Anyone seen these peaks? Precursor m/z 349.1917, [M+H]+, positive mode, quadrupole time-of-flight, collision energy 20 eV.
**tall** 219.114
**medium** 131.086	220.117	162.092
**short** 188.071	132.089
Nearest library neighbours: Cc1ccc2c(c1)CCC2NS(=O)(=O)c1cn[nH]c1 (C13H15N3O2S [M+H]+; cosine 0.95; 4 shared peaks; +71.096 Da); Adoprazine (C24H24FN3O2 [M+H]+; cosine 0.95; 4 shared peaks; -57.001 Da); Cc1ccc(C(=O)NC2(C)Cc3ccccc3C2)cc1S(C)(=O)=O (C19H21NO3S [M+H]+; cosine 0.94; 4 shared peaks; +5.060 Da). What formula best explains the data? C22H24N2O2. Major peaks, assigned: 219.114 C12H15N2O2+; 188.071 C11H10NO2+; 162.092 C10H12NO+; 131.086 C10H11+. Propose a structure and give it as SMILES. CC(=O)N1CCc2cc(C(=O)N(C)C3CCCc4ccccc43)ccc21.
